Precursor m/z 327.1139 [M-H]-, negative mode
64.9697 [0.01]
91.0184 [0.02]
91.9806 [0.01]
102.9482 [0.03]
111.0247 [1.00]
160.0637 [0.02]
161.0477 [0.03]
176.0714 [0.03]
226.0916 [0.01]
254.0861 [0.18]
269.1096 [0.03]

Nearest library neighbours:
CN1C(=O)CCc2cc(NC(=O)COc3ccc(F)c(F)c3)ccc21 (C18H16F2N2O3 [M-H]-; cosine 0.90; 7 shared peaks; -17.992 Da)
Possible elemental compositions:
C13H20N4O4S (+2.0 ppm), C11H22F2N4OS2 (+2.6 ppm), C18H17FN2O3 (-3.5 ppm), C12H25ClN2O4S (-3.6 ppm), C11H22FN2O6P (+3.7 ppm); 30 CHNOPSFCl formulas within 5 ppm
Composition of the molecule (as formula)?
C18H17FN2O3
Formula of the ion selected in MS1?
C18H16FN2O3-
What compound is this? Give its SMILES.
c1(F)ccc(OCC(=O)Nc2ccc3c(c2)CCC(=O)N3C)cc1
Can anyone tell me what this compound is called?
2-(4-fluorophenoxy)-N-(1-methyl-2-oxo-1,2,3,4-tetrahydroquinolin-6-yl)acetamide
Which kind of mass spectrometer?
Orbitrap ID-X
CE:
60% (normalized)
